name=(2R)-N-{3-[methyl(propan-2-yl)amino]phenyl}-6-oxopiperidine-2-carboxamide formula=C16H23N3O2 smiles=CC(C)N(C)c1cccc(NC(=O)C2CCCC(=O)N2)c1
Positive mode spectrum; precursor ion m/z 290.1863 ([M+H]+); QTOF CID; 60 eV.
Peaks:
mass_to_charge:70.0651 | ab:12 | id:C4H8N+; mass_to_charge:77.0382 | ab:7 | id:C6H5+; mass_to_charge:79.0541 | ab:6 | id:C6H7+; mass_to_charge:80.0493 | ab:5 | id:C5H6N+; mass_to_charge:81.0575 | ab:6 | id:C5H7N+; mass_to_charge:92.0490 | ab:4 | id:C6H6N+; mass_to_charge:93.0570 | ab:4 | id:C6H7N+; mass_to_charge:98.0601 | ab:31 | id:C5H8NO+;
mass_to_charge:106.0652 | ab:21 | id:C7H8N+; mass_to_charge:107.0607 | ab:3 | id:C6H7N2+; mass_to_charge:108.0684 | ab:100; mass_to_charge:121.0756 | ab:7 | id:C7H9N2+; mass_to_charge:122.0838 | ab:8 | id:C7H10N2+; mass_to_charge:123.0921 | ab:38 | id:C7H11N2+; mass_to_charge:135.0911 | ab:2 | id:C8H11N2+; mass_to_charge:159.0918 | ab:2 | id:C10H11N2+
CCS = 177.4
